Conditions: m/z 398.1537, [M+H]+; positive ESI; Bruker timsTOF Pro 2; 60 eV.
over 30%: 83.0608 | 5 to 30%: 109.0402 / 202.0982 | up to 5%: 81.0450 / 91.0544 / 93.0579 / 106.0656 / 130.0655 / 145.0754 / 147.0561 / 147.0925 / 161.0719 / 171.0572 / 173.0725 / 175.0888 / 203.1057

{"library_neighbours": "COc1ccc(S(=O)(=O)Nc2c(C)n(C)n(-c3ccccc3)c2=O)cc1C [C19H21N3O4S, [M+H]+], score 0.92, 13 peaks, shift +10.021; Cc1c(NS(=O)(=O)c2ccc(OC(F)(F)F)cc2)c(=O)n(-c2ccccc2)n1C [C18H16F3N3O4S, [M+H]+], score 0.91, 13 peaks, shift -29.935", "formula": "C21H23N3O3S", "fragments": "202.0982 C11H12N3O+, 109.0402 C5H5N2O+, 83.0608 C4H7N2+, 81.0450 C4H5N2+", "smiles": "Cc1c(NS(=O)(=O)c2ccc3c(c2)CCCC3)c(=O)n(-c2ccccc2)n1C"}
